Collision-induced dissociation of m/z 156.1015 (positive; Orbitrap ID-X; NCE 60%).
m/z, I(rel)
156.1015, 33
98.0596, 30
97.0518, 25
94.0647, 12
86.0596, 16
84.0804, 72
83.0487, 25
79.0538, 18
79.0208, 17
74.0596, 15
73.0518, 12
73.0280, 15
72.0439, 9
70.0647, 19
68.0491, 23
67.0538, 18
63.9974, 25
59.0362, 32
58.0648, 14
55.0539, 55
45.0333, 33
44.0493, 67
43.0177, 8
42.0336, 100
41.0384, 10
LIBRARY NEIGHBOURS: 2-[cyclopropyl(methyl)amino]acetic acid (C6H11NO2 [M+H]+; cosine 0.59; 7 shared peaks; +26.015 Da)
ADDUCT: [M+H]+
NEUTRAL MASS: 155.0946
CANDIDATE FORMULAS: C8H13NO2 (-2.6 ppm)
FORMULA: C8H13NO2
FRAGMENTS: 84.0804 C5H10N+, 55.0539 C4H7+, 45.0333 C2H5O+, 44.0493 C2H6N+, 42.0336 C2H4N+
DIAGNOSTIC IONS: 84.0804 = tetrahydropyridinium (piperidine type); 70.0647 = pyrrolinium (proline/pyrrolidine immonium)
NP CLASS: Alkaloids > Ornithine alkaloids > Tropane alkaloids
SMILES: CN1C2CC(O)CC1C1OC12
NAME: Scopine
MAIN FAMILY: Solanaceae
